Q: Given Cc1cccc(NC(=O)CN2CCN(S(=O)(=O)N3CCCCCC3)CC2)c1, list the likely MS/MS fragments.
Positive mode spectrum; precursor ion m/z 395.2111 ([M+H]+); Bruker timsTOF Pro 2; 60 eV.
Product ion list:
strong (>30%): 97.0766 [C5H9N2+] 99.0924 [C5H11N2+] 146.0605 [C9H8NO+] 163.0539
medium (5-30%): 70.0659 [C4H8N+] 84.0687 [C4H8N2+] 85.0769 [C4H9N2+] 112.1127 120.0813 [C8H10N+]
weak (<5%): 83.0610 [C4H7N2+] 91.0552 [C7H7+] 98.0973 [C6H12N+]
CCS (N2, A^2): 203.1
